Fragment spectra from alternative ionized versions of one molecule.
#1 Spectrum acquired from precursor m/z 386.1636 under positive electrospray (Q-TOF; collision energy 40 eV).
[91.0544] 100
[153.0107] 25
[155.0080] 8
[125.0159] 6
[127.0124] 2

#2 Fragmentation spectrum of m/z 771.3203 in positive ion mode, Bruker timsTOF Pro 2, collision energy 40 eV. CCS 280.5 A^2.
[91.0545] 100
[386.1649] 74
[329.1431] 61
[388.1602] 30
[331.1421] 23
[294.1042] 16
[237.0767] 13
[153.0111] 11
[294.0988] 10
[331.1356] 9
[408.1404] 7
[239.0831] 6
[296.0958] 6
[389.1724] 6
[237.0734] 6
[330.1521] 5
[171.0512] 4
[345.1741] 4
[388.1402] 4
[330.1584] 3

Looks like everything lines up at 385.1563 from 386.1636 as [M+H]+, 385.1565 from 771.3203 as [2M+H]+ neutral.
FORMULA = C21H24ClN3O2
FRAGMENTS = from the [M+H]+ precursor, 153.0107 C8H6ClO+, 125.0159 C7H6Cl+, 91.0544 C7H7+
SMILES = Cc1ccc(Cl)cc1C(=O)N1CCN(C(=O)N(C)Cc2ccccc2)CC1
NAME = N-benzyl-4-(5-chloro-2-methylbenzoyl)-N-methylpiperazine-1-carboxamide
